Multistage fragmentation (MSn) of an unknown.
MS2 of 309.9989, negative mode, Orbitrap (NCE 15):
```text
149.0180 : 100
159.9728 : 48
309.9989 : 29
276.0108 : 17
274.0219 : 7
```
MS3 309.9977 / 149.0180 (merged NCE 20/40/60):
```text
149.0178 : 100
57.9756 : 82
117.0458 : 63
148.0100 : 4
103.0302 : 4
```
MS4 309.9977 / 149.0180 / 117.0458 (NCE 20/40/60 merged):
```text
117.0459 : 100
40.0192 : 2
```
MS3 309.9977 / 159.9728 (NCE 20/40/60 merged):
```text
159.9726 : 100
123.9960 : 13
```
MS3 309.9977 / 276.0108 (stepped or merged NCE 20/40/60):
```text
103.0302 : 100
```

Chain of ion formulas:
C13H10Cl2N3S-, minus C6H5Cl2N gives C7H5N2S-, minus S gives C7H5N2-
C13H10Cl2N3S-, minus C7H6N2S gives C6H4Cl2N-
C13H10Cl2N3S-, minus H2S gives C13H8Cl2N3-
1. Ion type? [M-H]-
2. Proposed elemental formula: C13H11Cl2N3S
3. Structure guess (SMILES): S=C(NCc1ccncc1)Nc1ccc(Cl)cc1Cl
